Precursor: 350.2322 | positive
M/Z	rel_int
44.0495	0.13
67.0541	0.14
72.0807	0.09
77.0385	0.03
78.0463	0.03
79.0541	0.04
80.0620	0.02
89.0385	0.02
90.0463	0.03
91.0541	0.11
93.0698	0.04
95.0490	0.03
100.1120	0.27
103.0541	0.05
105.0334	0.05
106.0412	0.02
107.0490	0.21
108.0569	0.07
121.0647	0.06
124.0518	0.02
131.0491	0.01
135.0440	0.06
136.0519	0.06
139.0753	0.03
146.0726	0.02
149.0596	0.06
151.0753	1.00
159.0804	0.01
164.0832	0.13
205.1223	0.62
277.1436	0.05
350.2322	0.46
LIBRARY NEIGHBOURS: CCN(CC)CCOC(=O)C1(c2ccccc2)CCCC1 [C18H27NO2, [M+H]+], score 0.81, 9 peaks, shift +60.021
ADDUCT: [M+H]+
FORMULA: C20H31NO4
RDBE: 6
NAME: 2-(diethylamino)ethyl 1-(3,4-dimethoxyphenyl)cyclopentanecarboxylate
SMILES: CCN(CC)CCOC(=O)C1(c2ccc(OC)c(OC)c2)CCCC1
INSTRUMENT: Orbitrap ID-X, MSn scans merged into one pseudo-MS2
COLLISION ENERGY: stepped or merged NCE 20/30/40/60
